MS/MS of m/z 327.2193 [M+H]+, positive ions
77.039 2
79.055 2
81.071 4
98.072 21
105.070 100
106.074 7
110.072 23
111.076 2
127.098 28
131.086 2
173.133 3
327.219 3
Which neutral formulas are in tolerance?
C13H28F2N4O3 (-2.8 ppm), C19H26N4O (+4.2 ppm), C15H31FO6 (+4.8 ppm), C19H34S2 (+5.6 ppm); 19 CHNOPSFCl formulas within 10 ppm
What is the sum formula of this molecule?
C19H26N4O
Give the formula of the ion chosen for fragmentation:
C19H27N4O+
Can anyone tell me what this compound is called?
N-[(4,5-dimethyl-4H-1,2,4-triazol-3-yl)methyl]-1-(2-methylphenyl)cyclohexane-1-carboxamide
SMILES:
Cc1ccccc1C1(C(=O)NCc2nnc(C)n2C)CCCCC1
Which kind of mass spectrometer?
Bruker timsTOF Pro 2
Which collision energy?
40 eV
